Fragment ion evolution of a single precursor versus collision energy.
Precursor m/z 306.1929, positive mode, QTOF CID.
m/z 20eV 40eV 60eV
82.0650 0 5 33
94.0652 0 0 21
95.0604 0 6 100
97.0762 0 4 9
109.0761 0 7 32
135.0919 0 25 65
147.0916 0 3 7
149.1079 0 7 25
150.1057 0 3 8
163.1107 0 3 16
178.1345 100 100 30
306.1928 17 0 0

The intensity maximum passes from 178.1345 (C10H16N3+) at low energy to 95.0604 (C5H7N2+) at high energy.
ADDUCT	[M+H]+
FRAGMENTS	178.1345 C10H16N3+, 149.1079 C9H13N2+, 135.0919 C8H11N2+, 109.0761 C6H9N2+, 95.0604 C5H7N2+, 94.0652 C6H8N+, 82.0650 C5H8N+
FORMULA	C15H23N5O2
SMILES	COCCc1noc(CN2CCCC(c3cc(C)[nH]n3)C2)n1
